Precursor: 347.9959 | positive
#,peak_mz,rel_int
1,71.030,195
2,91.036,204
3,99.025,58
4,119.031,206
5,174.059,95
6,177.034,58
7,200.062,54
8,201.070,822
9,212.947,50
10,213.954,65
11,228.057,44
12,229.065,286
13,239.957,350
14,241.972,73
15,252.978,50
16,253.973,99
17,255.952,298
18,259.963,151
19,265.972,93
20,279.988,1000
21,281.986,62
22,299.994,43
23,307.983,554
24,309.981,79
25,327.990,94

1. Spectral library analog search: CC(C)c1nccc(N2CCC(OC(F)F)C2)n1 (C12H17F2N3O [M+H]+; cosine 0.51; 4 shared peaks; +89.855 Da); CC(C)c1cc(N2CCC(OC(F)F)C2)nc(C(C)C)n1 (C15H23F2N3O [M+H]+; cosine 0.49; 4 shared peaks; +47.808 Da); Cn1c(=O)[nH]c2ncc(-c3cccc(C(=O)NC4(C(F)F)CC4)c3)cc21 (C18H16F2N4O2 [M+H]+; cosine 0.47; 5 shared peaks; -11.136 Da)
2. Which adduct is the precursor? [M+H]+
3. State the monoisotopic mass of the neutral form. 346.9881
4. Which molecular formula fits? C12H9BrF3N3O
5. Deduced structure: O=C(Nc1nc2cc(Br)c(F)cc2[nH]1)C1(C(F)F)CC1
6. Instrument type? Bruker timsTOF Pro 2
7. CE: 40 eV
8. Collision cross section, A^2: 169.1
